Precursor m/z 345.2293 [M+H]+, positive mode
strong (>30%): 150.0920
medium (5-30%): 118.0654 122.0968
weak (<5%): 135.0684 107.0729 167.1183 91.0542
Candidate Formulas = C12H28N10S (+0.3 ppm), C19H28N4O2 (+2.3 ppm), C17H33N2O3P (-2.5 ppm); 22 CHNOPSFCl formulas within 10 ppm
Formula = C19H28N4O2
Fragments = 150.0920 C9H12NO+; 122.0968 C8H12N+; 118.0654 C8H8N+
Smiles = c1cnn(C)c1C1OCCCC1CNCc1c(C)cc(OC)nc1C
Instrument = Bruker timsTOF Pro 2
Collision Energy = 40 eV
Ccs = 175.0
